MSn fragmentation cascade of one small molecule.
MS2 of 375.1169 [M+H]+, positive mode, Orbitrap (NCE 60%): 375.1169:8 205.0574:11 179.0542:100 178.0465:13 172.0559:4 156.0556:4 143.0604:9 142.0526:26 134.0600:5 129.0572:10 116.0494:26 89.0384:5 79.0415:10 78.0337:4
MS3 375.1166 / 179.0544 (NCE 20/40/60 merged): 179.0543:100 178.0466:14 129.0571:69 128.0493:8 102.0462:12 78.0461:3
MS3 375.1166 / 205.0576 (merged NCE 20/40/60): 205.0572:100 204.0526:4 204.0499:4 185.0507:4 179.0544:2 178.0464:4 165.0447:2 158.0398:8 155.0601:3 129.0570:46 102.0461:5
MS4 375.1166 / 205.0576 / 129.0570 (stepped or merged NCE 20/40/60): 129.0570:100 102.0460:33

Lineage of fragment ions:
C20H13F2N6+, minus C10H6N5 gives C10H7F2N+
Question: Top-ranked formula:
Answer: C20H12F2N6
Question: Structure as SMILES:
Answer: FC(F)(c1ccc2ncccc2c1)c1nnc2ccc(-c3ccncc3)nn12
